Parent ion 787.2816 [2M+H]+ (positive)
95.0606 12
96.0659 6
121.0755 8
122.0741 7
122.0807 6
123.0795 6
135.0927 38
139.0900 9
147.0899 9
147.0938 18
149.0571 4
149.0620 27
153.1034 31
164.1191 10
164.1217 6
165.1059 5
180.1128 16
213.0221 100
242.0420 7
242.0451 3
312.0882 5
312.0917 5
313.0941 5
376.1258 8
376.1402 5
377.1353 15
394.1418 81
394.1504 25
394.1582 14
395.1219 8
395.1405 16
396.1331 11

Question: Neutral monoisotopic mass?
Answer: 393.1358
Question: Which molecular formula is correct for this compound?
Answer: C18H23N3O5S
Question: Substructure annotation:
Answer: alcohol; sulfonamide; benzene ring; pyrrolidine; pyrazole
Question: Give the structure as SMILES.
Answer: Cn1cc(C2CN(S(=O)(=O)c3ccc4c(c3)OCCCO4)CC2CO)cn1
Question: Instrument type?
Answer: Bruker timsTOF Pro 2
Question: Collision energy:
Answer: 60 eV
Question: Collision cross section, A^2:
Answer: 287.8
